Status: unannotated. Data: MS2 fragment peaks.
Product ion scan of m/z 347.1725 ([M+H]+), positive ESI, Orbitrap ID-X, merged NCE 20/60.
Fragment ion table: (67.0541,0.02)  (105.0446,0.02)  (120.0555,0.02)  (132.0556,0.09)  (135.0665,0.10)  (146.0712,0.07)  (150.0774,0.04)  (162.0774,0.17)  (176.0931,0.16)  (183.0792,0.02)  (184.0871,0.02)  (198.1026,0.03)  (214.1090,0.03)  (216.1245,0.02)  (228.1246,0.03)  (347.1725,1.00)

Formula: C18H18N8
Smiles: Cn1cnc2c(N3CC4CN(c5ncccc5C#N)CC4C3)ncnc21
